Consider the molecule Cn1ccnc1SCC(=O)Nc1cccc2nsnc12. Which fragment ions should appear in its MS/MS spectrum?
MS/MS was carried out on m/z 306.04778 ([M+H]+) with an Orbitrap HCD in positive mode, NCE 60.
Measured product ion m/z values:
69.04436 / 3% <C3H5N2+> | 71.98986 / 7% <C2H2NS+>
81.04433 / 2% <C4H5N2+> | 82.05216 / 12% <C4H6N2+>
83.06000 / 15% <C4H7N2+> | 93.04434 / 3%
95.05996 / 20% | 100.02119 / 3%
113.01638 / 24% <C4H5N2S+> | 114.02423 / 7% <C4H6N2S+>
127.03201 / 100% <C5H7N2S+> | 149.01645 / 6%
155.02692 / 18% <C6H7N2OS+> | 164.02737 / 7% <C7H6N3S+>
192.02237 / 4% <C8H6N3OS+>
